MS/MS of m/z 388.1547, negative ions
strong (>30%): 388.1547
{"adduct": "[M+Cl]-", "formula": "C19H23N5O2", "rdbe": "11", "instrument": "Orbitrap ID-X", "collision_energy": "stepped or merged NCE 15/20/60"}
